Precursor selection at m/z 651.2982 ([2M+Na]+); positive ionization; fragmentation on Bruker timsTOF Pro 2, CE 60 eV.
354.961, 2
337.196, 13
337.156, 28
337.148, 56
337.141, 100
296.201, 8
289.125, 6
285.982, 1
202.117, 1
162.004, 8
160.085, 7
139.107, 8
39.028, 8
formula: C17H19FN4O
groups: urea; benzene ring; aryl fluoride
smiles: CN(CCc1cnccn1)C(=O)NC1CC1c1ccc(F)cc1
